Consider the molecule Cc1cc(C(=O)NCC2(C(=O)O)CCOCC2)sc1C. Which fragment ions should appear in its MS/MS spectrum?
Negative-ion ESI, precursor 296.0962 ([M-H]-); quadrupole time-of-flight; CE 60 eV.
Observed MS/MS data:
'70.9943','20'
'96.0017','9'
'111.0268','100' (C6H7S-)
'129.0562','5' (C6H9O3-)
CCS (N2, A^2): 186.5
